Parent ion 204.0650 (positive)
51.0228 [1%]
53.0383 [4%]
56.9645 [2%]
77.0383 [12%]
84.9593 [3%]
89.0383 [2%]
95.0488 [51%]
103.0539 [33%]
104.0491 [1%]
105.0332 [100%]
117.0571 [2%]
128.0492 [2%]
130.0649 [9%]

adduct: [M+H]+
formula: C11H9NO3
fragments: 130.0649 C9H8N+, 77.0383 C6H5+
smiles: Cc1nc(C(=O)O)c(-c2ccccc2)o1
instrument: Orbitrap ID-X
collision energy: NCE 60%
